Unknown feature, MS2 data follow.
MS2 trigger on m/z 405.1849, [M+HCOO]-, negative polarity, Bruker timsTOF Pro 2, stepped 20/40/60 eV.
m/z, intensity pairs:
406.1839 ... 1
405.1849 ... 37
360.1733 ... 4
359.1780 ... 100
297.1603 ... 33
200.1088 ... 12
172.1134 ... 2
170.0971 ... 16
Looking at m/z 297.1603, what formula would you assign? C18H21N2O2-. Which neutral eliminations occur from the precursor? CH2O2 (formic acid from the adduct) to 359.1780. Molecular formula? C20H28N2O2S. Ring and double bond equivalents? 8. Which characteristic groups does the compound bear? urea, thioether, benzene ring. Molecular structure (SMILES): C1CC1(CNC(=O)NC1c2ccccc2CC12CCOCC2)SCC. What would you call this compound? 1-{1,3-dihydrospiro[indene-2,4'-oxan]-3-yl}-3-{[1-(ethylsulfanyl)cyclopropyl]methyl}urea.
